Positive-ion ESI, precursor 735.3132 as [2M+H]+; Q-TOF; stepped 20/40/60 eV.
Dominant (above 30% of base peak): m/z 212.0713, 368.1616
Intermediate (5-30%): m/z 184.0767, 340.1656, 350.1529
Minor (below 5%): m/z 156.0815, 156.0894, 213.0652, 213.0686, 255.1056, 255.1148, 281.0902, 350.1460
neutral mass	367.1532
precursor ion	C40H43N6O8+
fragments	368.1616 C20H22N3O4+; 212.0713 C13H10NO2+; 184.0767 C12H10NO+
formula	C20H21N3O4
rdbe	12
groups	amide, imide, benzene ring
name	5-cyclopropyl-N-[2,5-dioxo-1-(propan-2-yl)pyrrolidin-3-yl]-2-phenyl-1,3-oxazole-4-carboxamide
smiles	CC(C)N1C(=O)CC(NC(=O)c2nc(-c3ccccc3)oc2C2CC2)C1=O
